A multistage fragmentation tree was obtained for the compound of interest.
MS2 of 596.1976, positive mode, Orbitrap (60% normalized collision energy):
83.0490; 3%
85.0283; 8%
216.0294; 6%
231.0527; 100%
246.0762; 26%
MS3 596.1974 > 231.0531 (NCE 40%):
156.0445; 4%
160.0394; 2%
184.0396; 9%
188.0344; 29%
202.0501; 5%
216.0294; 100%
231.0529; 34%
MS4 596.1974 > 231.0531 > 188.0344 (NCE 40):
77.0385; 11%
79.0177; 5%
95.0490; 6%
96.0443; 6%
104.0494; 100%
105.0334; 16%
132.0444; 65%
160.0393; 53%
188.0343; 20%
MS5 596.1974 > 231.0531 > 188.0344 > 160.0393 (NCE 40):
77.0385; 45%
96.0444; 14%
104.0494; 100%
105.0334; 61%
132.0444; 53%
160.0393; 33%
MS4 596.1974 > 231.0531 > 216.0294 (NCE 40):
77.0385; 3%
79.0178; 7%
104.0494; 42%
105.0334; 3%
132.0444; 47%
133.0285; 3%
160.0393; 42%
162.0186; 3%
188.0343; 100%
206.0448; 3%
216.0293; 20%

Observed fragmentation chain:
C27H34NO14+ -(C15H25O10)-> C12H9NO4+ -(C2H3O)-> C10H6NO3+ -(CO)-> C9H6NO2+
C27H34NO14+ -(C15H25O10)-> C12H9NO4+ -(CH3)-> C11H6NO4+
Ion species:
[M+H]+
Empirical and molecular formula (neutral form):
C27H33NO14
Chemical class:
Organic oxygen compounds > Organooxygen compounds > Carbohydrates and carbohydrate conjugates
Structure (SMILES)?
COc1c2ccoc2nc2c(OC)c(OC3OC(C)C(O)C(OC4OC(CO)C(O)C(O)C4O)C3OC(C)=O)ccc12
Annotated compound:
Haplosidine
